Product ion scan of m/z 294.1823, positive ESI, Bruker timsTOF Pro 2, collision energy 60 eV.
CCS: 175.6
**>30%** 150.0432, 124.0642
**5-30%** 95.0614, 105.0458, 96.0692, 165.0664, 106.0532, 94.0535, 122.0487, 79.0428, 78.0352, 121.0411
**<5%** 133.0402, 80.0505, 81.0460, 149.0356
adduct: [M+H]+
formula: C15H23N3O3
smiles: COc1ncc(C)cc1NC(=O)NCC1(O)CCCCC1
